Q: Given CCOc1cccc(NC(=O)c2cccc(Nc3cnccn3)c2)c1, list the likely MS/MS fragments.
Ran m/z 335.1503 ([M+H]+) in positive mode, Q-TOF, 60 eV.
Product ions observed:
89.0392 5
92.0502 13
102.0348 14
116.0504 28
142.0535 7
143.0615 55
169.0649 28
170.0722 100
CCS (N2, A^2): 174.0
